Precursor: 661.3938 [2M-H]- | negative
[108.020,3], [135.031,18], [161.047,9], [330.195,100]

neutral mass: 331.2008
formula: C17H25N5O2
fragments: 330.195 C17H24N5O2-; 161.047 C7H5N4O-; 135.031 C5H3N4O-
groups: amide
smiles: CC(NC(=O)CCCC1CCCCC1)c1nnc2c(=O)[nH]ccn12
instrument: Bruker timsTOF Pro 2
collision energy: 60 eV
ccs: 263.7
